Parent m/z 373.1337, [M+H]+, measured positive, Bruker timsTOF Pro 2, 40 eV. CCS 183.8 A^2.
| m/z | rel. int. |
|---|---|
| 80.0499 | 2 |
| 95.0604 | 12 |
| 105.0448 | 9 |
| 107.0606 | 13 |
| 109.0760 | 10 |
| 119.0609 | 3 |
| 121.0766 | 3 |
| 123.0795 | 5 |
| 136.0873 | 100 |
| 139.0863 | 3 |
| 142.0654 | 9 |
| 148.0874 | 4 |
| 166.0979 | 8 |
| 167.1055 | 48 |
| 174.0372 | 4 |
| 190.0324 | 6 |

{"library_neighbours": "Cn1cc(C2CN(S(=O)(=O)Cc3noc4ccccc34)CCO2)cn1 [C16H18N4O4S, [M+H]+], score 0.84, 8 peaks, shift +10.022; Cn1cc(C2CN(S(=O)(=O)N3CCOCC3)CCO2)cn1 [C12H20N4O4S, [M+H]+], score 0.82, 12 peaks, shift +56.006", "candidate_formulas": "C18H20N4O3S (+2.2 ppm), C19H13FN8 (+4.6 ppm), C15H21ClF4N2O2 (+9.8 ppm); 113 CHNOPSFCl formulas within 10 ppm", "formula": "C18H20N4O3S", "precursor_ion": "C18H21N4O3S+", "smiles": "Cc1cnc2c(S(=O)(=O)N3CCOC(c4cnn(C)c4)C3)cccc2c1"}
